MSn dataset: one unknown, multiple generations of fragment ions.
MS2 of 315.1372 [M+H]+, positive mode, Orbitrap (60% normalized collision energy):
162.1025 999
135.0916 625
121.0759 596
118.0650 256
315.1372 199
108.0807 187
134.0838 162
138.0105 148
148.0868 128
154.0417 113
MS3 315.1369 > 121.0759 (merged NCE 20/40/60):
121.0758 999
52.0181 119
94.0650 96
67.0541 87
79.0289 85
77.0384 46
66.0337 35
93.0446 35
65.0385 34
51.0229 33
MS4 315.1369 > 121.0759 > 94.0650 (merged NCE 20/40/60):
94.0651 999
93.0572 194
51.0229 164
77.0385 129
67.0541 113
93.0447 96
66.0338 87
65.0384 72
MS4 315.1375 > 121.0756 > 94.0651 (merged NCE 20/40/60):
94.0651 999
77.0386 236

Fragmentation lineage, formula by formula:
C17H20ClN4+ -(C10H11ClN2)-> C7H9N2+ -(CHN)-> C6H8N+
C17H20ClN4+ -(C10H11ClN2)-> C7H9N2+ -(CHN)-> C6H8N+
{"formula": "C17H19ClN4", "smiles": "Clc1ccccc1N1CCN(c2cc(C3CC3)ncn2)CC1"}
